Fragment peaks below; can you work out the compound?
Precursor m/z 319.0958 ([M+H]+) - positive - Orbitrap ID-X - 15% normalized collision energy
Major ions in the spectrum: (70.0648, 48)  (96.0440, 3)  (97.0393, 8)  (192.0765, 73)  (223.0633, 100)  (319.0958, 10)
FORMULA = C15H15ClN4O2
NAME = N-(4-chlorophenyl)-3-(pyrimidin-4-yloxy)pyrrolidine-1-carboxamide
SMILES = n1cnccc1OC1CCN(C(=O)Nc2ccc(Cl)cc2)C1
